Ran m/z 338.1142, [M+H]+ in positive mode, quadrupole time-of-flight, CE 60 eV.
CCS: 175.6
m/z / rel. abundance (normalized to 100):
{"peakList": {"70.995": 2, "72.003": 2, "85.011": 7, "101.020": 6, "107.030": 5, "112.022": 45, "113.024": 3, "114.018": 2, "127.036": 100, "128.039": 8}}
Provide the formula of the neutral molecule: C16H17F2N3OS. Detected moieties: urea, benzene ring, thiazole, aryl fluoride. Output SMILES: Cc1cnc(CNC(=O)N(Cc2ccc(F)cc2F)C2CC2)s1.
